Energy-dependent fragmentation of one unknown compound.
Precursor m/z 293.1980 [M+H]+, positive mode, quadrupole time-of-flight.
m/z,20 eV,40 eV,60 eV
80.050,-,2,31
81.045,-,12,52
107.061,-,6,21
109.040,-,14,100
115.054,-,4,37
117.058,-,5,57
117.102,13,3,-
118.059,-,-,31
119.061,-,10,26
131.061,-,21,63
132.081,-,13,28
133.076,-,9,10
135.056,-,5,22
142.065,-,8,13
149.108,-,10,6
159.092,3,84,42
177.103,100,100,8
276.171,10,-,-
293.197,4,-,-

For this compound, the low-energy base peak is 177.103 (C10H13N2O+) and the high-energy base peak is 109.040 (C5H5N2O+).
Fragments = 177.103 C10H13N2O+, 159.092 C10H11N2+, 149.108 C9H13N2+, 135.056 C7H7N2O+, 133.076 C8H9N2+, 132.081 C9H10N+, 131.061 C8H7N2+, 119.061 C7H7N2+
Formula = C15H24N4O2
Smiles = CC(C)N(CC(N)=O)C(=O)c1c[nH]nc1C1CCCCC1
Name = 2-[1-(3-cyclohexyl-1H-pyrazol-4-yl)-N-(propan-2-yl)formamido]acetamide
